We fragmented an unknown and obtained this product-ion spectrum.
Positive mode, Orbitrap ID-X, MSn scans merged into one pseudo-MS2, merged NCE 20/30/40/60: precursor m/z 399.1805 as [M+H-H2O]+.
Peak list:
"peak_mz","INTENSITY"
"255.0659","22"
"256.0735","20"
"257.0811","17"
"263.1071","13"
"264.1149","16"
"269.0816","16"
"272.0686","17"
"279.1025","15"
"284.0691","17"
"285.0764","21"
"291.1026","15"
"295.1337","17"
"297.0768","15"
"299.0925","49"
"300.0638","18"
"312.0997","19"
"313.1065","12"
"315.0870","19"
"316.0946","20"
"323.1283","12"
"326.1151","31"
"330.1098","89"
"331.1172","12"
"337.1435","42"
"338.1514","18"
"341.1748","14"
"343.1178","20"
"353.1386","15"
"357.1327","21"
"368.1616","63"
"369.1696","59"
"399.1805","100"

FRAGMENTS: 369.1696 C22H25O5+; 368.1616 C22H24O5+; 337.1435 C21H21O4+; 330.1098 C18H18O6+; 299.0925 C17H15O5+
NEUTRAL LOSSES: CH2O (formaldehyde) to 369.1696
FORMULA: C23H28O7
RDBE: 10
GROUPS: alcohol; methoxy; benzene ring
NAME: Schisandrol B
SMILES: COc1cc2c(c(OC)c1OC)-c1c(cc3c(c1OC)OCO3)CC(C)C(C)(O)C2
